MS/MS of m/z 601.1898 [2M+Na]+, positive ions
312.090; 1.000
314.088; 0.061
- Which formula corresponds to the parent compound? C13H15N5OS
- Main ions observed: 312.090 C13H15N5NaOS+
- Which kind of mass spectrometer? Bruker timsTOF Pro 2
- CE: stepped 20/40/60 eV
- Collision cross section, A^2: 238.7
